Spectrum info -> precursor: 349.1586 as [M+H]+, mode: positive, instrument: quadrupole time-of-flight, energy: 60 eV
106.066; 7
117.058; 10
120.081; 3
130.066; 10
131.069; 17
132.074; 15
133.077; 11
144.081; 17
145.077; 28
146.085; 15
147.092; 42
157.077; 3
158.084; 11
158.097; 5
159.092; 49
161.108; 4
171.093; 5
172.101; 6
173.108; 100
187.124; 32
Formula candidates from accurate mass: C18H24N2O3S (+1.6 ppm), C10H20N8O6 (+2.1 ppm), C14H23F2N4O2P (-3.9 ppm), C15H23ClF2N4O (-4.4 ppm), C16H23F3N2OS (+8.6 ppm); 68 CHNOPSFCl formulas within 10 ppm
Formula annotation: C18H24N2O3S
Fragmentation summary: 187.124 C12H15N2+; 173.108 C11H13N2+; 159.092 C10H11N2+; 147.092 C9H11N2+; 146.085 C9H10N2+; 145.077 C9H9N2+; 144.081 C10H10N+; 133.077 C8H9N2+
Proposed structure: Cc1cccc2c1N(C1CC1)CCN2C(=O)C1CCCCS1(=O)=O
